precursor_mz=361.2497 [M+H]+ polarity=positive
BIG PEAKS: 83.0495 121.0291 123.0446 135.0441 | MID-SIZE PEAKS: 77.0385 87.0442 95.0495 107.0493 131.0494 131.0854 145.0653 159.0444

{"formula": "C21H32N2O3", "diagnostic_ions": "77.0385 = phenyl", "groups": "amide, tertiary amine, benzene ring, piperidine", "smiles": "CC(C)(C)N1CCC(NC(=O)c2ccccc2OCC2CCCO2)CC1", "instrument": "Bruker timsTOF Pro 2", "collision_energy": "60 eV", "ccs": "189.6"}
